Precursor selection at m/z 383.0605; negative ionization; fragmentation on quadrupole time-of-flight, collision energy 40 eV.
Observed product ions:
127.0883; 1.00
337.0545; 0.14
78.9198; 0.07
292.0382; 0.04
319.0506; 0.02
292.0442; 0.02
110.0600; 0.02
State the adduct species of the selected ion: [M+HCOO]-
Theoretical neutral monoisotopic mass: 338.0630
Assign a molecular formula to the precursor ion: C16H20BrN2O4-
Which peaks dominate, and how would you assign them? 337.0545 C15H18BrN2O2-; 127.0883 C6H11N2O-; 78.9198 Br-
m/z 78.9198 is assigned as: Br-
Losses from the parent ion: CH2O2 (formic acid from the adduct) to 337.0545
Which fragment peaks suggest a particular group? 78.9198 = bromide
MolecularFormula: C15H19BrN2O2
Total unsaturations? 7
Which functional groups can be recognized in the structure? amide, benzene ring, aryl bromide
Suggested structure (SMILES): NC(=O)C1(NC(=O)CCc2ccc(Br)cc2)CCCC1
What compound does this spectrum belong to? 1-[3-(4-bromophenyl)propanamido]cyclopentane-1-carboxamide
